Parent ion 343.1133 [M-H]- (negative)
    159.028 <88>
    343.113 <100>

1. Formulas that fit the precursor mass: C15H21FN2O4S (-0.1 ppm), C26H16O (+1.3 ppm), C13H23F2O6P (+1.6 ppm), C15H19ClF2N4O (-2.8 ppm), C18H20N2O3S (+3.2 ppm); 79 CHNOPSFCl formulas within 10 ppm
2. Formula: C18H20N2O3S
3. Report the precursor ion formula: C18H19N2O3S-
4. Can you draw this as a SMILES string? NC(=O)C1(CNC(=O)c2sccc2-c2ccccc2)CCOCC1
5. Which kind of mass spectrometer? Bruker timsTOF Pro 2
6. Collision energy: stepped 20/40/60 eV
7. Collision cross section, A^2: 187.2
